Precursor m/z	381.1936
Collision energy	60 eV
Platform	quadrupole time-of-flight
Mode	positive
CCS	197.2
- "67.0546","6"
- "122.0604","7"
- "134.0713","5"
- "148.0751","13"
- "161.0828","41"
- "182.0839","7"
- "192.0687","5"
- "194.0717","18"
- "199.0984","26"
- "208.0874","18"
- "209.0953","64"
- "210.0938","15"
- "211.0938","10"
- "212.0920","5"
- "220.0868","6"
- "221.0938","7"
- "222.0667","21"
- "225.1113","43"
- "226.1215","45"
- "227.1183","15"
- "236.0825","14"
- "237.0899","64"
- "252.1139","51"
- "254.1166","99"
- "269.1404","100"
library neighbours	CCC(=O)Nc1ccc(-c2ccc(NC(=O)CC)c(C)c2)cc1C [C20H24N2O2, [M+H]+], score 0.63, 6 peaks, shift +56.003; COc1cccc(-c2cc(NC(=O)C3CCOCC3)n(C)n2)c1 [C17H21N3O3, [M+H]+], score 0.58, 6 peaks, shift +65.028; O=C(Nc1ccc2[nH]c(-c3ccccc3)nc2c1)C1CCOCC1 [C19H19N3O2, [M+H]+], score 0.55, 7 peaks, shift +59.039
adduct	[M+H]+
neutral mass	380.1848
candidate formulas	C12H26FN8O3P (+3.6 ppm), C21H24N4O3 (+3.9 ppm), C17H30ClFN2O4 (-3.9 ppm), C11H22F2N10O3 (+5.0 ppm), C21H32O2S2 (+5.1 ppm); 66 CHNOPSFCl formulas within 10 ppm
formula	C21H24N4O3
fragments	269.1404 C15H17N4O+, 252.1139 C15H14N3O+, 225.1113 C13H13N4+, 199.0984 C11H11N4+, 161.0828 C8H9N4+
groups	amide; methoxy; benzene ring; pyrimidine
smiles	COc1ccc(-n2c(C)c(C)c3c(NC(=O)C4CCOCC4)ncnc32)cc1
